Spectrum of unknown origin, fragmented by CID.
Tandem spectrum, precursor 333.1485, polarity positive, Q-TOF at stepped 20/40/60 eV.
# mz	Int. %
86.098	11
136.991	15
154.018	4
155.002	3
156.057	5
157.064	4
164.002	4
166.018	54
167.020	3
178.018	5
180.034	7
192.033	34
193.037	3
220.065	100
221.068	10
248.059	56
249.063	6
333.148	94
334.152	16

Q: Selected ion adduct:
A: [M+H]+
Q: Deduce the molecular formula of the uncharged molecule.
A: C17H21ClN4O
Q: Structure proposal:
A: C(=O)(C1CCN(c2ccc(Cl)c(C#N)n2)CC1)N1CCCCC1
